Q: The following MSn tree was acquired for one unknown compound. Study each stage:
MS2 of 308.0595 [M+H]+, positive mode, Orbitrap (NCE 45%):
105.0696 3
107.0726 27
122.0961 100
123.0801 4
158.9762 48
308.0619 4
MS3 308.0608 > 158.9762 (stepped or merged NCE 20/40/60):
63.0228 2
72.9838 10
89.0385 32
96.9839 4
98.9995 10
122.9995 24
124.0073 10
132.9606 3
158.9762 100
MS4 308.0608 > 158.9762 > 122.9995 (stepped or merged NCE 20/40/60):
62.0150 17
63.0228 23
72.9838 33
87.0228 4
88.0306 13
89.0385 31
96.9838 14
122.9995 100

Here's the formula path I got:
C16H16Cl2NO+ -(C9H11NO)-> C7H5Cl2+ -(ClH)-> C7H4Cl+
- Chemical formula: C16H15Cl2NO
- SMILES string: Cc1ccc(C)c(NC(=O)Cc2c(Cl)cccc2Cl)c1
